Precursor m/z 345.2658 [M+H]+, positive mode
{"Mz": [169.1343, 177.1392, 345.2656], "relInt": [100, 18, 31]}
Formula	C20H32N4O
Fragments	177.1392 C11H17N2+, 169.1343 C9H17N2O+
Smiles	CCCN1CCC(CNC(=O)N2CCCN(c3ccccc3)CC2)C1
Name	4-phenyl-N-[(1-propylpyrrolidin-3-yl)methyl]-1,4-diazepane-1-carboxamide
Instrument	Bruker timsTOF Pro 2
Collision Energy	20 eV
Ccs	176.9
